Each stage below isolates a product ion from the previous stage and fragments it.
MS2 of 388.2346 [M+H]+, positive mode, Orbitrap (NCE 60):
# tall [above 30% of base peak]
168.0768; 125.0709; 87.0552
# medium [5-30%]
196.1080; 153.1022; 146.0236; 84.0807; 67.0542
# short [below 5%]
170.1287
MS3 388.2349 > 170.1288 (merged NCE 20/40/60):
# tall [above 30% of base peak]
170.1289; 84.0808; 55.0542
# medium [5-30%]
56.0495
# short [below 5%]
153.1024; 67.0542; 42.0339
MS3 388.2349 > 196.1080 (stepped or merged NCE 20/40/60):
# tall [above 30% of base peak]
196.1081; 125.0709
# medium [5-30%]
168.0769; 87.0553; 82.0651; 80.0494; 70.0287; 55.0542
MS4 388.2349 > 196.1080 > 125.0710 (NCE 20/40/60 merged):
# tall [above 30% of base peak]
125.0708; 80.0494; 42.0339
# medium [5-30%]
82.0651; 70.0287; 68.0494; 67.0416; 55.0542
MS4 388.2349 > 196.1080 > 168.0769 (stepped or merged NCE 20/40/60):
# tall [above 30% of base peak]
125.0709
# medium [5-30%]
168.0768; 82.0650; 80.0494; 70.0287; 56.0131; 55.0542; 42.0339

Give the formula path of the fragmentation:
C20H30N5O3+ -(C12H14N2O2)-> C8H16N3O+
C20H30N5O3+ -(C11H16N2O)-> C9H14N3O2+ -(C3H5NO)-> C6H9N2O+
C20H30N5O3+ -(C11H16N2O)-> C9H14N3O2+ -(C2H4)-> C7H10N3O2+
Question: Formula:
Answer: C20H29N5O3
Question: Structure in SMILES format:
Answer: CC(C)(C)NC(=O)c1cccc(NC(=O)N2CCC(N3CCNC3=O)CC2)c1
